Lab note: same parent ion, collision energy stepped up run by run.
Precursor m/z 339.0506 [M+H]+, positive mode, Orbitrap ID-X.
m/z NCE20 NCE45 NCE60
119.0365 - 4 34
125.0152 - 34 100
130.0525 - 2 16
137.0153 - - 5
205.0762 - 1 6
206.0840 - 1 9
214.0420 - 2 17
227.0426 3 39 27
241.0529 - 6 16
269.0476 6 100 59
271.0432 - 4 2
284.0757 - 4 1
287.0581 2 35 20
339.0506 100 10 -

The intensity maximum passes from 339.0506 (C16H11ClF3N2O+) at low energy to 125.0152 (C7H6Cl+) at high energy.
1. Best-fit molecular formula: C16H10ClF3N2O
2. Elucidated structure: O=C(c1nc(Cc2ccc(Cl)cc2)n2ccccc12)C(F)(F)F
